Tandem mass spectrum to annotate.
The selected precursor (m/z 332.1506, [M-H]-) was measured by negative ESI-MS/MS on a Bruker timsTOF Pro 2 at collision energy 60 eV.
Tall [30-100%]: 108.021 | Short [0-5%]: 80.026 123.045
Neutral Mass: 333.1576
Precursor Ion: C18H22NO5-
Fragments: 108.021 C6H4O2-
Formula: C18H23NO5
Rdbe: 8
Groups: carboxylic acid; amide; methoxy; benzene ring; pyrrolidine
Name: (3aS,6aR)-2-[3-(2-methoxyphenoxy)propanoyl]-octahydrocyclopenta[c]pyrrole-3a-carboxylic acid
Smiles: O(CCC(=O)N1CC2CCCC2(C(=O)O)C1)c1ccccc1OC
